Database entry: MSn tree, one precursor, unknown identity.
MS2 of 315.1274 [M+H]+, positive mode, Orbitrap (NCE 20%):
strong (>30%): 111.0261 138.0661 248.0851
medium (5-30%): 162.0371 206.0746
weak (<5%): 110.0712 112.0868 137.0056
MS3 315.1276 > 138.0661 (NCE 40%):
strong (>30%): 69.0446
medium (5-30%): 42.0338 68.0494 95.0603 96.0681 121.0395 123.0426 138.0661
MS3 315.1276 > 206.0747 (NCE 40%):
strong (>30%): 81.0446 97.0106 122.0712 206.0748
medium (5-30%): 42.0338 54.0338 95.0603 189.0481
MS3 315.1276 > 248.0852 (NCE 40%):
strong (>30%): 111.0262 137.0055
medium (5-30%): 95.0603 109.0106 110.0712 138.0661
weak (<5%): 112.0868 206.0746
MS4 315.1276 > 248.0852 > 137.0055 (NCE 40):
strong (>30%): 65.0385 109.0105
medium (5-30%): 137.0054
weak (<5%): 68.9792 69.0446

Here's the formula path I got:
C16H19N4OS+ -(C10H11NS)-> C6H8N3O+
C16H19N4OS+ -(C6H7NO)-> C10H12N3S+
C16H19N4OS+ -(C4H5N)-> C12H14N3OS+ -(C5H9N3)-> C7H5OS+
FORMULA: C16H18N4OS
SMILES: Cc1n[nH]c(C)c1NC(=O)CC(c1ccsc1)n1cccc1
NAME: EiM08-39301
